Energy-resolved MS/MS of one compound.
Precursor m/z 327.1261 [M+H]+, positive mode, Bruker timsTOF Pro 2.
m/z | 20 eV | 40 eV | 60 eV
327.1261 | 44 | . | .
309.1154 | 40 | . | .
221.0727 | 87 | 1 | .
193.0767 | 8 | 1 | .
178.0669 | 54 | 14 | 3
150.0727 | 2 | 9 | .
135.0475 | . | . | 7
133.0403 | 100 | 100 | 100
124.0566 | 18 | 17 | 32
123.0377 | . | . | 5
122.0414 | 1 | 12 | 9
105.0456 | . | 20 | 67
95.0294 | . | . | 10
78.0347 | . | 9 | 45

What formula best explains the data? C17H15FN4O2
What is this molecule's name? 4-cyano-N-[1-(2-fluorophenyl)-2-oxopyrrolidin-3-yl]-1-methyl-1H-pyrrole-2-carboxamide
Proposed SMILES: Cn1cc(C#N)cc1C(=O)NC1CCN(c2ccccc2F)C1=O
